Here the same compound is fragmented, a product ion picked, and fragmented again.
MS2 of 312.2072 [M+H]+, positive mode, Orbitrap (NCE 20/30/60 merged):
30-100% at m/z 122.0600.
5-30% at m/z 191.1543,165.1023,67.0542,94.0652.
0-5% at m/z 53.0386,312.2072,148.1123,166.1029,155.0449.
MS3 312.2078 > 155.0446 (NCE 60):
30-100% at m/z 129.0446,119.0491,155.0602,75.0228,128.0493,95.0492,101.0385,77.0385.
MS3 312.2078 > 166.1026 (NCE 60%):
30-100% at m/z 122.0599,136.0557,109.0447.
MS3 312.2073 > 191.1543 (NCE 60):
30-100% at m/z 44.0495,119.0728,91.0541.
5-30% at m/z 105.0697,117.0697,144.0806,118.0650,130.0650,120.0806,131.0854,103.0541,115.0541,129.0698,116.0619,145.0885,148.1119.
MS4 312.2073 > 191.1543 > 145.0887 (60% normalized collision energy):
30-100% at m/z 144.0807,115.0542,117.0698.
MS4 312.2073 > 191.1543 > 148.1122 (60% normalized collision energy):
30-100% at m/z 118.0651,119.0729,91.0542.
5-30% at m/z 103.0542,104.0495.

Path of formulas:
C19H26N3O+ -(C7H7NO)-> C12H19N2+ -(C2H8N)-> C10H11N+
C19H26N3O+ -(C7H7NO)-> C12H19N2+ -(C2H5N)-> C10H14N+
1. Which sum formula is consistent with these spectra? C19H25N3O
2. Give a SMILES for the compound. CCc1ccc(C2CN(C(=O)c3cc(C)[nH]c3C)CCN2)cc1
